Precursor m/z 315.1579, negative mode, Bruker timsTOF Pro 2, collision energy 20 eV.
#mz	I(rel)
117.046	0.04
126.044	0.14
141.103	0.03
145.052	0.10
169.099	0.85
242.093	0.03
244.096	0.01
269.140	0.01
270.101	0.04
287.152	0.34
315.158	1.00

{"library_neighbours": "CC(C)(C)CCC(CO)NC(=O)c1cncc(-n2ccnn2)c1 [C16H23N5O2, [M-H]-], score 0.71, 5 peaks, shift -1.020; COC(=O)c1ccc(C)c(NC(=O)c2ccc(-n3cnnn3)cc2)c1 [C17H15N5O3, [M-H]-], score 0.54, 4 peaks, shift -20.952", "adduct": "[M-H]-", "neutral_mass": "316.1648", "formula": "C15H20N6O2", "precursor_ion": "C15H19N6O2-", "rdbe": "9", "smiles": "CCNC(=O)C(NC(=O)c1cncc(-n2ccnn2)c1)C(C)C"}
